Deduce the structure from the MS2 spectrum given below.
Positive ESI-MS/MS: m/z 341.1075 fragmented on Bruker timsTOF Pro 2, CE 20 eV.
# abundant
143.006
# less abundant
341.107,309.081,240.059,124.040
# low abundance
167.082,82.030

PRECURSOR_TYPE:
[M+H]+
Chemical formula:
C16H18ClFN2O3
What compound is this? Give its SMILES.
o1nc(C)c(C(=O)N(CCOC)Cc2ccc(F)cc2Cl)c1C
